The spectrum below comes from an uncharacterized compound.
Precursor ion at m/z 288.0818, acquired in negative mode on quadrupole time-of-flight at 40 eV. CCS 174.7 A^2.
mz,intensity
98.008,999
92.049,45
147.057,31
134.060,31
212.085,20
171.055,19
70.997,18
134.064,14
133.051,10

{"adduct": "[M-H]-", "formula": "C14H15N3O2S", "smiles": "CC(=O)Nc1cccc(C(=O)NCc2nc(C)cs2)c1"}
